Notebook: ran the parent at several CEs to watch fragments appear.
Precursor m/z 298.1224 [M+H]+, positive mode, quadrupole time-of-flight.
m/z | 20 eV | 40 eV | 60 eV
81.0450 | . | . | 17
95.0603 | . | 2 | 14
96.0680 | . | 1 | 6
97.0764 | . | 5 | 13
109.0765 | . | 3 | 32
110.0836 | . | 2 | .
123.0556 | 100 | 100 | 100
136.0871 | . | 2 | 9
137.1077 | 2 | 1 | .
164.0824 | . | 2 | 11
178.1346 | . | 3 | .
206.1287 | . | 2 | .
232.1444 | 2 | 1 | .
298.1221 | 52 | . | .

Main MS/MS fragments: 164.0824 C8H10N3O+, 123.0556 C6H7N2O+, 97.0764 C5H9N2+, 95.0603 C5H7N2+, 81.0450 C4H5N2+
Molecular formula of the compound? C13H19N3O3S
2D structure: C=CCN(C(=O)c1cc(C)nn1C)C1CCS(=O)(=O)C1
Substance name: N-(1,1-dioxo-1lambda6-thiolan-3-yl)-1,3-dimethyl-N-(prop-2-en-1-yl)-1H-pyrazole-5-carboxamide
